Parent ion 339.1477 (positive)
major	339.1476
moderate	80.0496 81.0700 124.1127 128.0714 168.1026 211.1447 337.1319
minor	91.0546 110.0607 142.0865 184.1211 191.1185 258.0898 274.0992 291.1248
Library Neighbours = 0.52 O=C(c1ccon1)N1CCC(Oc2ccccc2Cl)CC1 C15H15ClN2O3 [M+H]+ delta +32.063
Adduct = [M+H]+
Formula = C17H23ClN2O3
Fragments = 291.1248 C16H20ClN2O+; 274.0992 C16H17ClNO+; 211.1447 C11H19N2O2+; 168.1026 C9H14NO2+; 128.0714 C6H10NO2+; 124.1127 C8H14N+; 81.0700 C6H9+; 80.0496 C5H6N+
Smiles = O=C1NCC(O)CC12CCN(CCOc1cccc(Cl)c1)CC2
Instrument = Bruker timsTOF Pro 2
Collision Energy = 20/40/60 eV combined
Ccs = 181.6
